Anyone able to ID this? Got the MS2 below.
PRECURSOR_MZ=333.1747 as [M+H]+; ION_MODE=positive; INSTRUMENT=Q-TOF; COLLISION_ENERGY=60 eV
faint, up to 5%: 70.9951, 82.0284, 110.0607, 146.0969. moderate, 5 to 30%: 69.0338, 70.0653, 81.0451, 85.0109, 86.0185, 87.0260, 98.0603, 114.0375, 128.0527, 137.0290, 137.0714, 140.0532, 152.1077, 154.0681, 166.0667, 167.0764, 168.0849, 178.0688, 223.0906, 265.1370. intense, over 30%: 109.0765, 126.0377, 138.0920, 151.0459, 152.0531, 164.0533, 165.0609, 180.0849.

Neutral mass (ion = [M+H]+): 333.1747 - 1.0073 = 332.1674 Da.
Within 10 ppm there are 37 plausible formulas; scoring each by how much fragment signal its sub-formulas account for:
C17H24N4OS +1.0 ppm, 100%
C14H25FN4O2S -2.4 ppm, 100%
C15H29N2O2PS -4.0 ppm, 97%
C16H29ClN2OS -4.5 ppm, 85%
C14H28N4OS2 -9.1 ppm, 85%
Tied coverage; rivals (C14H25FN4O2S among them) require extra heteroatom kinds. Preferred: C17H24N4OS, +1.0 ppm, RDBE 8.
Reading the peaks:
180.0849 C10H14NS+, loss of C7H11N3O
152.0531 C8H10NS+, loss of C9H15N3O
138.0920 C8H12NO+, loss of C9H13N3S
126.0377 C6H8NS+, loss of C11H17N3O
109.0765 C6H9N2+, loss of C11H16N2OS
Record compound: 1-[3-(4,5-dimethyl-1,3-thiazol-2-yl)piperidin-1-yl]-4-(1H-pyrazol-1-yl)butan-1-one [C17H24N4OS] Cc1nc(C2CCCN(C(=O)CCCn3cccn3)C2)sc1C
